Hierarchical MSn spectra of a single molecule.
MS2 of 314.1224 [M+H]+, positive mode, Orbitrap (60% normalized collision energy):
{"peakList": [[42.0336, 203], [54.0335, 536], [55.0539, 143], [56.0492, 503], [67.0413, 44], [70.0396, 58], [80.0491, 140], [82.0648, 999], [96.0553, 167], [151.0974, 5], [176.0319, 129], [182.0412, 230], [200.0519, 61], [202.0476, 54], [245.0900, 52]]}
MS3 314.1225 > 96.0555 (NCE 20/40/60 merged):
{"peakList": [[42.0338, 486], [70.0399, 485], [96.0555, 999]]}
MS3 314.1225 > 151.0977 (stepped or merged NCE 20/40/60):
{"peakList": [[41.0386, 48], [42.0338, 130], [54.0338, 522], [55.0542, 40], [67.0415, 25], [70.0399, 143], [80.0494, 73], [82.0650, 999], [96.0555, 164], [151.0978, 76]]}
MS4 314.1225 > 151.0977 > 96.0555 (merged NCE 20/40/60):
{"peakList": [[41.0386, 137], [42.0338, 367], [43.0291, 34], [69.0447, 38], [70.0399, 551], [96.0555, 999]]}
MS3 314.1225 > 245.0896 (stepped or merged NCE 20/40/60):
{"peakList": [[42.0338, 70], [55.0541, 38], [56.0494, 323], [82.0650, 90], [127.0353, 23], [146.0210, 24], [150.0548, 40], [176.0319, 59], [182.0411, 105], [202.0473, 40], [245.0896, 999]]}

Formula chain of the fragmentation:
C13H15F3N5O+ -(C9H9F3N2O)-> C4H6N3+
C13H15F3N5O+ -(C6H4F3NO)-> C7H11N4+ -(C3H5N)-> C4H6N3+
C13H15F3N5O+ -(C2H3N3)-> C11H12F3N2O+
{"formula": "C13H14F3N5O", "smiles": "C1C(Oc2ccnc(C(F)(F)F)c2)CN1CCn1nccn1"}
